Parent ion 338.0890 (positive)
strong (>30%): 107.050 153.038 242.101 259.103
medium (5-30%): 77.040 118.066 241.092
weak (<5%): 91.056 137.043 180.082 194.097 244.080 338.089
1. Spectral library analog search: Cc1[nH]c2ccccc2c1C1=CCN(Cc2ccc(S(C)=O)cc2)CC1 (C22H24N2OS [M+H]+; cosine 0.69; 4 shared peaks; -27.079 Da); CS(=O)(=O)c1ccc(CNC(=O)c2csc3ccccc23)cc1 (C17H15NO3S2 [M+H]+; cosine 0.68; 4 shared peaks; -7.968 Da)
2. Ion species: [M+H]+
3. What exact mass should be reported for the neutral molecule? 337.0806
4. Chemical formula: C16H19NO3S2
5. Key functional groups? sulfone, aniline nitrogen, benzene ring
6. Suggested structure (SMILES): CN(Cc1ccc(S(C)=O)cc1)c1ccccc1S(C)(=O)=O
7. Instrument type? Bruker timsTOF Pro 2
8. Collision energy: stepped 20/40/60 eV
9. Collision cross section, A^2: 175.1
